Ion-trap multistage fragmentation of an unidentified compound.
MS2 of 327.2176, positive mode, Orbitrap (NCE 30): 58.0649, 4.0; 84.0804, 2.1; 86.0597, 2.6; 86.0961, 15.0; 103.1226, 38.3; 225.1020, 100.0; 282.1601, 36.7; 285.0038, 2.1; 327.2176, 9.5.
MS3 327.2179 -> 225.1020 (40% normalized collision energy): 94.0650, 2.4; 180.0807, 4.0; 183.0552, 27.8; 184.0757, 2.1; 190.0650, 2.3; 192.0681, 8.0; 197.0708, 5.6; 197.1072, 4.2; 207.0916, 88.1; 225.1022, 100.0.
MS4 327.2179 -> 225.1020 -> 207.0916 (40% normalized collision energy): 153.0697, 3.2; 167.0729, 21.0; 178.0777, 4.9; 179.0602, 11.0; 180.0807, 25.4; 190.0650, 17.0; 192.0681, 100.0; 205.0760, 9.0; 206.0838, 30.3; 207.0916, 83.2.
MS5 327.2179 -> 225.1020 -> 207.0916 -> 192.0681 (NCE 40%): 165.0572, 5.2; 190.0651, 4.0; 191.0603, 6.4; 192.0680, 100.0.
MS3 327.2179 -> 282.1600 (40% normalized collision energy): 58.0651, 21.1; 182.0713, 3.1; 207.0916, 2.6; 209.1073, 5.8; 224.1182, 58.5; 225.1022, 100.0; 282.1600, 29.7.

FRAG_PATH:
C19H27N4O+ -(C5H14N2)-> C14H13N2O+ -(H2O)-> C14H11N2+ -(CH3)-> C13H8N2+
C19H27N4O+ -(C2H7N)-> C17H20N3O+
1. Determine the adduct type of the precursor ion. [M+H]+
2. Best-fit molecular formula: C19H26N4O
3. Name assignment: N-(3-(dimethylamino)propyl)-2-(4,5,6,7-tetrahydro-2H-indazol-3-yl)benzamide
4. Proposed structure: c12[nH]nc(-c3ccccc3C(=O)NCCCN(C)C)c1CCCC2
